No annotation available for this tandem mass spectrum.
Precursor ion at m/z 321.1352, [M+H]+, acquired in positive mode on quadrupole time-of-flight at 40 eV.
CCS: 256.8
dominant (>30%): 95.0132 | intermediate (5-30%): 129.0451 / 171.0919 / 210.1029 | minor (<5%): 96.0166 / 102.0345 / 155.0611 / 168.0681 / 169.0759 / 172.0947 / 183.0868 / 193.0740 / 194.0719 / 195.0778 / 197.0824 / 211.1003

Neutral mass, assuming [M+H]+: 321.1352 - 1.0073 = 320.1279 Da.
51 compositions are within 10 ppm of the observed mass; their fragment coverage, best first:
C18H16N4O2 +1.9 ppm, 97%
C15H17FN4O3 -1.7 ppm, 95%
C16H21N2O3P -3.3 ppm, 94%
C13H17ClN8 +4.5 ppm, 92%
Result: C18H16N4O2 (+1.9 ppm, RDBE 13). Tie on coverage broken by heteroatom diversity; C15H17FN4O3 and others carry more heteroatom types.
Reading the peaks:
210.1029 C13H12N3+, loss of C5H5NO2
194.0719 C12H8N3+, loss of C6H9NO2
95.0132 C5H3O2+, loss of C13H14N4
Assign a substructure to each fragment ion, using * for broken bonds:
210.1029 *c1cnn(-c2cccc(C#N)c2)c1CCC
194.0719 *CCc1c(*)cnn1-c1cccc(C#N)c1
95.0132 *C(=O)c1ccco1
Taken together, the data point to N-[1-(3-cyanophenyl)-5-propyl-1H-pyrazol-4-yl]furan-2-carboxamide (C18H16N4O2; CCCc1c(NC(=O)c2ccco2)cnn1-c1cccc(C#N)c1).
